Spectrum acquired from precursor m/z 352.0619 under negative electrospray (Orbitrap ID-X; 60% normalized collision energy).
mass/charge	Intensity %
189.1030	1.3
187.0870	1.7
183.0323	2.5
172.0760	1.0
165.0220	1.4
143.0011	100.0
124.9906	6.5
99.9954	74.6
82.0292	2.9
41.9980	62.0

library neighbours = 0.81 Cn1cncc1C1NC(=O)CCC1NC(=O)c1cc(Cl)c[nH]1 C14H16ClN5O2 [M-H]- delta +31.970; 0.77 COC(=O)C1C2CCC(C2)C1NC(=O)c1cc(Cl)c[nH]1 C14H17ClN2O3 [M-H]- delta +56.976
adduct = [M+Cl]-
candidate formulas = C14H20FNO2S2 (+1.7 ppm), C16H16ClN3O2 (-1.9 ppm), C17H11N5O2 (+3.9 ppm); 25 CHNOPSFCl formulas within 5 ppm
formula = C16H16ClN3O2
smiles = O=C(NC1CCC(=O)NC1c1ccccc1)c1cc(Cl)c[nH]1
